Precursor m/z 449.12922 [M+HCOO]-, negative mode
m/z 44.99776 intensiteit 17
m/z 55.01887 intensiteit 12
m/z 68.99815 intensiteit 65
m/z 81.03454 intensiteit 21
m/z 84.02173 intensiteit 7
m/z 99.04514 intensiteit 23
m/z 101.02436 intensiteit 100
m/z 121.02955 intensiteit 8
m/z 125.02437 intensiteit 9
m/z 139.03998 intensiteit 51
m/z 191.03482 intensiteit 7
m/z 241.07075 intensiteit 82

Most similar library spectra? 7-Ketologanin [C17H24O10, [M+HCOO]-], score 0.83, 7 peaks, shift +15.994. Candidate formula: C17H24O11. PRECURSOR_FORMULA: C18H25O13-. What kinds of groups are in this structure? ester, alcohol, methoxy, glycoside. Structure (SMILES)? COC(=O)C1=COC(OC2OC(CO)C(O)C(O)C2O)C2C(CO)=CC(O)C12. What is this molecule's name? Feretoside. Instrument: Orbitrap ID-X, MSn scans merged into one pseudo-MS2. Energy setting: NCE 15/20/40/60 merged.
